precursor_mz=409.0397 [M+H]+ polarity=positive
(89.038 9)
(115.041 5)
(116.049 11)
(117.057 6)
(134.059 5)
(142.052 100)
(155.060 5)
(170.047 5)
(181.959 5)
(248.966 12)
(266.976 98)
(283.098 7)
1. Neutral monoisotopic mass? 408.0334
2. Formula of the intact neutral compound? C18H13BrN6O
3. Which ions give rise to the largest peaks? 248.966 C10H6BrN2O+; 155.060 C10H7N2+; 142.052 C9H6N2+
4. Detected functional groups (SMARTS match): amide; benzene ring; pyridine; pyrazole; aryl bromide
5. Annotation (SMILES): c1cc(-n2ccc(C(=O)Nc3cn[nH]c3-c3ccccn3)n2)ccc1Br
6. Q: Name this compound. 1-(4-bromophenyl)-N-[3-(pyridin-2-yl)-1H-pyrazol-4-yl]-1H-pyrazole-3-carboxamide
7. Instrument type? Orbitrap ID-X
8. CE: 60% (normalized)
